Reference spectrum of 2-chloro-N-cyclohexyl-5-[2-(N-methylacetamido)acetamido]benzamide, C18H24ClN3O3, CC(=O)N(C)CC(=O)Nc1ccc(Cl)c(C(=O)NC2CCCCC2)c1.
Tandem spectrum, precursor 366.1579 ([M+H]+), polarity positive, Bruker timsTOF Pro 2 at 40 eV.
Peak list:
267.0530 5 C12H12ClN2O3+
253.1110 23 C13H18ClN2O+
225.0413 4 C10H10ClN2O2+
171.0328 19 C7H8ClN2O+
154.0056 13 C7H5ClNO+
128.0268 4 C6H7ClN+
114.0553 69 C5H8NO2+
86.0604 100 C4H8NO+
CCS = 186.2
